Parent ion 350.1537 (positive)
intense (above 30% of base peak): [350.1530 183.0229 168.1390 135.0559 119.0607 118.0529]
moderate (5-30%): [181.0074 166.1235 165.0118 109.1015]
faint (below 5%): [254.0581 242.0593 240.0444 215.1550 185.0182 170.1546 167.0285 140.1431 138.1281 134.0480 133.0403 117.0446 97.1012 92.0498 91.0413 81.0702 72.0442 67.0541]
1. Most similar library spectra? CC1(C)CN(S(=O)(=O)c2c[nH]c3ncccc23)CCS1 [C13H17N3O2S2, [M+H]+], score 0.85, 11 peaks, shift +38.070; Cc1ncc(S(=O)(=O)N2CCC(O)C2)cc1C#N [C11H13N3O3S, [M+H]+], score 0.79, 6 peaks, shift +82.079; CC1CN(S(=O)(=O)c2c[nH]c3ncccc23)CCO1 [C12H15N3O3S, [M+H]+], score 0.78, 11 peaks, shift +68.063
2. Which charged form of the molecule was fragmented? [M+H]+
3. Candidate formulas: C17H23N3O3S (+1.2 ppm), C22H20FNO2 (-4.0 ppm), C11H23ClF3N5O2 (-8.1 ppm); 61 CHNOPSFCl formulas within 10 ppm
4. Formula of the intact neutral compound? C17H23N3O3S
5. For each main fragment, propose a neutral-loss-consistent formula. 181.0074 C7H5N2O2S+; 168.1390 C10H18NO+; 166.1235 C10H16NO+; 165.0118 C7H5N2OS+; 119.0607 C7H7N2+; 118.0529 C7H6N2+; 109.1015 C8H13+; 97.1012 C7H13+
6. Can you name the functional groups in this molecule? sulfonamide, pyridine, morpholine
7. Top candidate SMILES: O=S(=O)(c1c[nH]c2ncccc12)N1CCOC2(CCCCCC2)C1
8. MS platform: Bruker timsTOF Pro 2
9. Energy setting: 40 eV
10. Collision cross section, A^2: 189.5
